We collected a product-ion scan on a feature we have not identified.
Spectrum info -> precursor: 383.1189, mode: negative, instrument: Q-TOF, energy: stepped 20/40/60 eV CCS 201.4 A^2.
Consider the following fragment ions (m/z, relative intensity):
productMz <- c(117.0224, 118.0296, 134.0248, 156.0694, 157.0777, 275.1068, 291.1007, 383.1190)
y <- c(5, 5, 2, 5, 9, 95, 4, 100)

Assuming [M-H]-, subtracting the adduct gives 383.1189 + 1.0073 = 384.1262 Da for the neutral.
Elemental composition C19H20N4O3S (+1.5 ppm, RDBE 12), picked from 133 formulas within 10 ppm.
Annotated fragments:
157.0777 C10H9N2-, loss of C9H10N2O3S
118.0296 C7H4NO-, loss of C12H15N3O2S
For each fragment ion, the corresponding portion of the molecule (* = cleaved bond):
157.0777 *c1ccc2nc(C)c(C)nc2c1
118.0296 *C(=O)Nc1ccc(*)cc1
Confirmed: Cc1nc2ccc(C(=O)Nc3ccc(S(=O)(=O)N(C)C)cc3)cc2nc1C (C19H20N4O3S).
